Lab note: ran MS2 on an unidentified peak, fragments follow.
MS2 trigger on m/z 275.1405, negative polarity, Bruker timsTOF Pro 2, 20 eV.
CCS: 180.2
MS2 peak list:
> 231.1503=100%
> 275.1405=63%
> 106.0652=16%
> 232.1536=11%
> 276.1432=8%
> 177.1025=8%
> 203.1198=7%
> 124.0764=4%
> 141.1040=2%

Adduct [M-H]- -> M = 275.1405 + 1.0073 = 276.1478 Da
Formula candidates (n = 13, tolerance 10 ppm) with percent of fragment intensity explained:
C15H20N2O3 +1.4 ppm, 88%
C9H21N6O2P +5.1 ppm, 88%
C8H17FN8O2 +7.0 ppm, 88%
Rather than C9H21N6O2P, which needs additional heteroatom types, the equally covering C15H20N2O3 is selected (+1.4 ppm, RDBE 7).
Given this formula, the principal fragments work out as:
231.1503 C14H19N2O-, loss of carbon dioxide (CO2)
203.1198 C12H15N2O-, loss of C3H4O2
177.1025 C10H13N2O-, loss of C5H6O2
124.0764 C7H10NO-, loss of C8H9NO2
106.0652 C7H8N-, loss of C8H11NO3
Q: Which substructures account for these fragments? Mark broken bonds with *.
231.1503 *c1cc(C)cc(NC(=O)CN(C)C2CCC2)c1
177.1025 *c1cc(C)cc(NC(=O)CN(*)C)c1
124.0764 *C(=O)CN(C)C1CCC1
106.0652 *Nc1cc(*)cc(C)c1
Formula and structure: C15H20N2O3; Cc1cc(NC(=O)CN(C)C2CCC2)cc(C(=O)O)c1
